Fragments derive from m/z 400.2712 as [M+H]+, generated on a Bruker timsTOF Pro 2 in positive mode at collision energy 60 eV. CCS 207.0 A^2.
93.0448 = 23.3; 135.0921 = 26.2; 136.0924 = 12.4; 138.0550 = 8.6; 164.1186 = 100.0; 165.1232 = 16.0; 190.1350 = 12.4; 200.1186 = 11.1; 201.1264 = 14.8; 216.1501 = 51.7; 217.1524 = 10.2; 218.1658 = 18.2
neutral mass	399.2634
formula	C22H33N5O2
precursor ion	C22H34N5O2+
smiles	CCN(C(=O)c1oc(CN)cc1C)C1CCN(c2cc(C)nc(C(C)C)n2)CC1
